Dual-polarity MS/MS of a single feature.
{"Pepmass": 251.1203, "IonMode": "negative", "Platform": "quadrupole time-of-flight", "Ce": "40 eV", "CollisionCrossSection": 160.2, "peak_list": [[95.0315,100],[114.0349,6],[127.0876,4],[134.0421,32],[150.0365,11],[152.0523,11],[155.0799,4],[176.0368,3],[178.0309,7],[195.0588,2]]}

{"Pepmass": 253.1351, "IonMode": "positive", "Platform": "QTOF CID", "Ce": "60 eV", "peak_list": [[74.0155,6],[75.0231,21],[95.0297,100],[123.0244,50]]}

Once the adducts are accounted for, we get 252.1276 from 251.1203 as [M-H]-, 252.1278 from 253.1351 as [M+H]+.
formula	C13H17FN2O2
fragments	from the [M+H]+ precursor, 123.0244 C7H4FO+, 95.0297 C6H4F+, 75.0231 C6H3+, 74.0155 C6H2+
name	N-tert-butyl-2-[(4-fluorophenyl)formamido]acetamide
smiles	CC(C)(C)NC(=O)CNC(=O)c1ccc(F)cc1
